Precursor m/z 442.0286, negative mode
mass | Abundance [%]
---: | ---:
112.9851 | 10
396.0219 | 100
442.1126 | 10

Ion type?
[M+HCOO]-
Based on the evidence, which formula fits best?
C16H10ClF6NO2
Major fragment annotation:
396.0219 C16H9ClF6NO2-
Predicted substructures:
amide, alcohol, benzene ring, trifluoromethyl, aryl chloride
Structural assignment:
O=C(Nc1ccc(C(O)(C(F)(F)F)C(F)(F)F)cc1)c1ccccc1Cl
Instrument:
Orbitrap ID-X
Collision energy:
20% (normalized)
